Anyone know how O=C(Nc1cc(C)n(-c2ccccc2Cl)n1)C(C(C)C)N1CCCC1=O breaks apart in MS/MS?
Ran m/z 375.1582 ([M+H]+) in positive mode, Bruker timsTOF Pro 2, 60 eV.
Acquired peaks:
abundant, >30%: 140.108 [C8H14NO+]; 86.061 [C4H8NO+]
less abundant, 5-30%: 98.061 [C5H8NO+]; 72.082 [C4H10N+]
low abundance, <5%: 112.113 [C7H14N+]; 273.090 [C14H14ClN4+]; 258.079 [C14H13ClN3+]; 69.035 [C4H5O+]; 329.153 [C18H22ClN4+]
